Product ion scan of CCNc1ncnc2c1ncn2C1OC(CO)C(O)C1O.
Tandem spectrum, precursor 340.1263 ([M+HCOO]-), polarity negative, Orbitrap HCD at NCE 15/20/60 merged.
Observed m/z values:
               m/z  RelativeIntensity         assignment
--------------------------------------------------------
            44.998               0.52
           133.039               0.10            C5H3N5-
           134.047               0.13            C5H4N5-
           162.078               1.00            C7H8N5-
           294.120               0.12        C12H16N5O4-
           340.125               0.03
